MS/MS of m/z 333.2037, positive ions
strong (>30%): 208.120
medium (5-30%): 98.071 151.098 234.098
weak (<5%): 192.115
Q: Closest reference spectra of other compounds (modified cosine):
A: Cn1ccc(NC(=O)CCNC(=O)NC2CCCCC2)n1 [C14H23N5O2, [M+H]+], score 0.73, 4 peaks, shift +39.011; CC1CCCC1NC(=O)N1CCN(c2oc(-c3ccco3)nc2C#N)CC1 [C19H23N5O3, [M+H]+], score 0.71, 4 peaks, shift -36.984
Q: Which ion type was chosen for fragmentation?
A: [M+H]+
Q: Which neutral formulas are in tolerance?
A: C16H24N6O2 (+1.1 ppm), C21H29FS (-2.9 ppm), C15H28F4O3 (-3.1 ppm), C11H24F4N6O (+5.0 ppm), C14H23F3N6 (+8.4 ppm); 26 CHNOPSFCl formulas within 10 ppm
Q: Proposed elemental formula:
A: C16H24N6O2
Q: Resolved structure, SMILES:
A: Cc1cc(NC(=O)CNC(=O)NC2CCCCC2)n(CCC#N)n1
Q: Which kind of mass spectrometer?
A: Bruker timsTOF Pro 2
Q: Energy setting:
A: 20 eV
Q: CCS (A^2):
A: 186.7
